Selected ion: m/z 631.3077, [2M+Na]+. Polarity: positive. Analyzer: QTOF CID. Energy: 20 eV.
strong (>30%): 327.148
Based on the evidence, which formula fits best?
C17H21FN2O2
Which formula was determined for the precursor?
C34H42F2N4NaO4+
Count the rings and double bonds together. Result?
8
